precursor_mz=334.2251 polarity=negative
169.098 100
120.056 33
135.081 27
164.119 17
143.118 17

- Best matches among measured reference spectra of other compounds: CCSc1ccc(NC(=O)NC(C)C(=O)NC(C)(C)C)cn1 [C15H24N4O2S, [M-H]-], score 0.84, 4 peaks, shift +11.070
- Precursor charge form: [M-H]-
- If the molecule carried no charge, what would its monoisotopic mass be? 335.2321
- Suggest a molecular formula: C17H29N5O2
- what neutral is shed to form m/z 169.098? C9H15N3
- Number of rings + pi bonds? 6
- Structural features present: amide, urea, pyridine
- SMILES: CCC(C)NC(=O)C(C)NC(=O)Nc1ccc(N(CC)CC)nc1
- Proper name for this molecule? N-(butan-2-yl)-2-({[6-(diethylamino)pyridin-3-yl]carbamoyl}amino)propanamide
- MS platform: Bruker timsTOF Pro 2
- Collision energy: stepped 20/40/60 eV
- Collision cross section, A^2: 190.3
